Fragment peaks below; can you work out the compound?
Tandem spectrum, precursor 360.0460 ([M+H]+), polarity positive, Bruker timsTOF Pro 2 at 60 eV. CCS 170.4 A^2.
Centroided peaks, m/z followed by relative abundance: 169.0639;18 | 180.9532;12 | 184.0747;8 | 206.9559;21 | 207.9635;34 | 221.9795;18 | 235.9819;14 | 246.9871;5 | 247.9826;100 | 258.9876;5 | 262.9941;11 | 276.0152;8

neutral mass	359.0382
precursor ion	C15H15BrN5O+
formula	C15H14BrN5O
smiles	Cc1noc(C2CCCN2c2ncnc3ccc(Br)cc23)n1
